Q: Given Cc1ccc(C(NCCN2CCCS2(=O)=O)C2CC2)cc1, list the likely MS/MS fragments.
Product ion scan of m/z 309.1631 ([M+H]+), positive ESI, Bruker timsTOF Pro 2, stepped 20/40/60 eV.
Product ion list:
m/z 309.1633/954 [C16H25N2O2S+] 148.0434/98 [C5H10NO2S+] 145.1019/1000 [C11H13+] 143.0860/77 [C11H11+] 130.0781/351 [C10H10+] 129.0700/166 [C10H9+] 128.0620/93 [C10H8+] 119.0857/23 [C9H11+] 117.0706/188 [C9H9+] 115.0548/148 [C9H7+] 105.0701/565 [C8H9+] 103.0550/52 [C8H7+] 91.0544/113 [C7H7+] 84.0813/23 [C5H10N+] 79.0543/43 [C6H7+] 77.0386/50 [C6H5+].
CCS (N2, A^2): 175.2
